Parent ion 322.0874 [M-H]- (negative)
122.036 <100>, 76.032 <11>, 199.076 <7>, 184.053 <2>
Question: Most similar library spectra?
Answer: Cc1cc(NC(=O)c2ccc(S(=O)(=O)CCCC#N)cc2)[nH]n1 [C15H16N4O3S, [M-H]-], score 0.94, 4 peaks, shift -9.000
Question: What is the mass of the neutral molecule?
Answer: 323.0940
Question: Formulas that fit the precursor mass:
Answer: C7H14F5N7S (-1.5 ppm), C14H17N3O4S (+2.2 ppm), C10H21F3NO3PS (+4.6 ppm); 65 CHNOPSFCl formulas within 10 ppm
Question: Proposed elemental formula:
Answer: C14H17N3O4S
Question: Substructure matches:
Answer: amide, sulfone, methoxy, benzene ring, pyrazole
Question: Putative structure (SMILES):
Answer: COCCS(=O)(=O)c1ccc(C(=O)Nc2cc(C)n[nH]2)cc1
Question: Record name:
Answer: 4-(2-methoxyethanesulfonyl)-N-(3-methyl-1H-pyrazol-5-yl)benzamide
Question: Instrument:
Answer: Bruker timsTOF Pro 2
Question: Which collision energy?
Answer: 60 eV
Question: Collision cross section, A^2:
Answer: 179.6
